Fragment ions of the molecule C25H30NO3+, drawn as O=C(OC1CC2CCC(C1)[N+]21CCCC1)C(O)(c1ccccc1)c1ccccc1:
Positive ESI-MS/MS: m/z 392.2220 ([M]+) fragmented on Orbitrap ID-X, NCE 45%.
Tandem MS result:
- <5%: 93.070 [C7H9+]	95.085 [C7H11+]	392.223 [C25H30NO3+]
- 5-30%: 70.065 [C4H8N+]	72.081 [C4H10N+]
- >30%: 164.143 [C11H18N+]	182.154 [C11H20NO+]
